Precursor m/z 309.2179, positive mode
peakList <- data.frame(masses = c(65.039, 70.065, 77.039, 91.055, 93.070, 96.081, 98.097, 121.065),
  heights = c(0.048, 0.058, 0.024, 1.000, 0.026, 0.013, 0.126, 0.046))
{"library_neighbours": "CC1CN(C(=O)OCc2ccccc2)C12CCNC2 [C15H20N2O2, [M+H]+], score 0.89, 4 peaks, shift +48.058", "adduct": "[M+H]+", "formula": "C17H28N2O3", "precursor_ion": "C17H29N2O3+", "diagnostic_ions": "91.055 = benzyl/tropylium; 77.039 = phenyl", "rdbe": "5", "smiles": "COCC(O)CN1CCC(NCc2ccccc2OC)CC1", "instrument": "Bruker timsTOF Pro 2", "collision_energy": "60 eV", "ccs": "172.3"}
